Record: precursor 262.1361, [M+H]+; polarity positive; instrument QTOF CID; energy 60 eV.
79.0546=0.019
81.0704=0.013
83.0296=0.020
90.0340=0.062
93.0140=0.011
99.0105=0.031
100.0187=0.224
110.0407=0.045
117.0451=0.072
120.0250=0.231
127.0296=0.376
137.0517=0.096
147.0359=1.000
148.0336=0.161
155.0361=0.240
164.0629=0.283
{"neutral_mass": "261.1277", "formula": "C14H16FN3O", "rdbe": "8", "smiles": "OCC1(Nc2ncnc3cccc(F)c23)CCCC1"}
